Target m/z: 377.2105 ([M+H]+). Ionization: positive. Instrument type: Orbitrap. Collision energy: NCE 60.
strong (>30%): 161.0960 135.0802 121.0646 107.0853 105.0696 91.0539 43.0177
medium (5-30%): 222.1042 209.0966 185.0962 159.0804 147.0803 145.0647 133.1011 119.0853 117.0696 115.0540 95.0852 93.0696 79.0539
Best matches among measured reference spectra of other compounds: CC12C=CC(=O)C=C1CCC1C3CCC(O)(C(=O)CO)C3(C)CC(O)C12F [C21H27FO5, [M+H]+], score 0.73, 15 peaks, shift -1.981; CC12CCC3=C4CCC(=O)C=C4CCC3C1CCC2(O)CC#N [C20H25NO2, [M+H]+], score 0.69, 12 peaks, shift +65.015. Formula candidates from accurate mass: C16H30FN4O3P (-1.9 ppm), C22H29FO4 (-4.7 ppm), C23H27F3O (+4.8 ppm); 31 CHNOPSFCl formulas within 5 ppm. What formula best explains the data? C22H29FO4. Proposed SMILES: CC(=O)C1(O)CCC2C3CC(C)C4=CC(=O)C=CC4(C)C3(F)C(O)CC21C. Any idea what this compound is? fluorometholone.
